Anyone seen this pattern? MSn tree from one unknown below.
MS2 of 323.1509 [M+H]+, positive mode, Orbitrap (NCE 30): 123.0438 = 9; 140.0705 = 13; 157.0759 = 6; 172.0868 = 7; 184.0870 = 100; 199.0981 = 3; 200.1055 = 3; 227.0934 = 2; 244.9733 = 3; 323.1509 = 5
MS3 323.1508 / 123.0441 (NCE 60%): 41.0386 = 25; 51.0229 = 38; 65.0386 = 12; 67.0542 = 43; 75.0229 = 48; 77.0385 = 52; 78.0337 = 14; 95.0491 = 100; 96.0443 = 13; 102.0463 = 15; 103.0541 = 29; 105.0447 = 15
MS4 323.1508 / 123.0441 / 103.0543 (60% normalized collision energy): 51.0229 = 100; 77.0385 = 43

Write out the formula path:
C18H19N4O2+, minus C11H12N4 gives C7H7O2+
1. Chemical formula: C18H18N4O2
2. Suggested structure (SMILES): Cc1cc(C(=O)N2CCc3[nH]cnc3C2c2cccnc2)oc1C
